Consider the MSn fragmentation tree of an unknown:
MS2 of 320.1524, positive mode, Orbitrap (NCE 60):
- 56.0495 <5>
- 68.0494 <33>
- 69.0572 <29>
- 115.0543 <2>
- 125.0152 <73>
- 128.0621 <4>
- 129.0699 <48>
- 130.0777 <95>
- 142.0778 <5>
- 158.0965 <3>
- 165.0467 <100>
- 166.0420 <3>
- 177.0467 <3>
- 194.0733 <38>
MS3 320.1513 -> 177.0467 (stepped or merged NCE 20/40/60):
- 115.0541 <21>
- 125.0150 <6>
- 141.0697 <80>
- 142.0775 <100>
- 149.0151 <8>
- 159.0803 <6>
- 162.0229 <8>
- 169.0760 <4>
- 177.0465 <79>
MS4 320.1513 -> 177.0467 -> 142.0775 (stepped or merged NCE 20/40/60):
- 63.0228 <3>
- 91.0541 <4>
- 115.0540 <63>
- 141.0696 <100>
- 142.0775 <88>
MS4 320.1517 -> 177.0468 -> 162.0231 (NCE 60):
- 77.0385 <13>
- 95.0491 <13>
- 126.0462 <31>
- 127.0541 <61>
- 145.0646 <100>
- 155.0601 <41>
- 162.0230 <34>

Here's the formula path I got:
C17H23ClN3O+ -(C6H13N3O)-> C11H10Cl+ -(Cl)-> C11H10+
C17H23ClN3O+ -(C6H13N3O)-> C11H10Cl+ -(CH3)-> C10H7Cl+
Q: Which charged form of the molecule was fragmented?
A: [M+H]+
Q: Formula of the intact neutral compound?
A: C17H22ClN3O
Q: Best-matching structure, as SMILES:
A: CC(C)(C)c1nnc(CN2CCCC2c2ccccc2Cl)o1
